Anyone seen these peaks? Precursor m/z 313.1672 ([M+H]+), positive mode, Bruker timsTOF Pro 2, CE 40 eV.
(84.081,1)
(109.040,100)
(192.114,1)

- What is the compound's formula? C17H20N4O2
- Assign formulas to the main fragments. 109.040 C5H5N2O+
- Calc. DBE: 10
- SMILES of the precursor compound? Cn1cc(C(=O)N2CCCC(C(=O)Nc3ccccc3)C2)cn1
